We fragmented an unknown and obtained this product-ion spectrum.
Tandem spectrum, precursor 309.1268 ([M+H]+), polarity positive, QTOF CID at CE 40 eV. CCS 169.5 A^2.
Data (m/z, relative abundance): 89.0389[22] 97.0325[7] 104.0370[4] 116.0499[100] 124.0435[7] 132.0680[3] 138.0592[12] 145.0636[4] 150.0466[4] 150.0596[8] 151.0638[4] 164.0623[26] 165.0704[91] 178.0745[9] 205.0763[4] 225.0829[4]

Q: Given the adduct [M+H]+, what is the neutral mass? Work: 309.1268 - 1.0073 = 308.1195 Da.
Neutral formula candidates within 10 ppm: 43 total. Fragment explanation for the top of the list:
C13H14F2N6O -0.6 ppm, 96%
C16H13FN6 +3.1 ppm, 96%
C13H17FN6S -7.9 ppm, 95%
Fragment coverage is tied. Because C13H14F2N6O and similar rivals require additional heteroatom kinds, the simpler C16H13FN6 is chosen (+3.1 ppm; RDBE 13).
Fragment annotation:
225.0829 C14H10FN2+, loss of C2H4N4
205.0763 C14H9N2+, loss of C2H5FN4
116.0499 C8H6N+, loss of C8H8FN5
89.0389 C7H5+, loss of C9H9FN6
Which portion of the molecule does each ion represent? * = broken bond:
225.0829 *c1cc(NCc2cccc(C#N)c2)ccc1F
205.0763 *c1ccc(NCc2cccc(C#N)c2)cc1*
116.0499 *Cc1cccc(C#N)c1
89.0389 *Cc1cccc(*)c1
Spectrum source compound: Cc1nnnn1-c1cc(NCc2cccc(C#N)c2)ccc1F, C16H13FN6.
